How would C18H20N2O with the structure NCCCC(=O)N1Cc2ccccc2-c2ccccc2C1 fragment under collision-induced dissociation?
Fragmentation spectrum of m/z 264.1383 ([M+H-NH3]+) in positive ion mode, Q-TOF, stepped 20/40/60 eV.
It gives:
98.061   37 [C5H8NO+]; 165.071   24 [C13H9+]; 177.071   56 [C14H9+];
178.079   518 [C14H10+]; 179.086   630 [C14H11+]; 264.140   999 [C18H18NO+]
